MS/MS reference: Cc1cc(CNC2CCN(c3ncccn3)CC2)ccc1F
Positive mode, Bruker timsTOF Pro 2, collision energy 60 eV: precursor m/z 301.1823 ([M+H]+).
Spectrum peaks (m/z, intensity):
m/z = 77.039, height = 0.24;
m/z = 79.030, height = 0.18;
m/z = 81.045, height = 0.07;
m/z = 97.046, height = 0.08;
m/z = 102.047, height = 0.04;
m/z = 103.055, height = 0.31;
m/z = 106.041, height = 0.04;
m/z = 108.056, height = 0.43;
m/z = 120.056, height = 0.05;
m/z = 123.061, height = 1.00;
m/z = 134.073, height = 0.26;
m/z = 146.072, height = 0.04
Collision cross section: 173.0
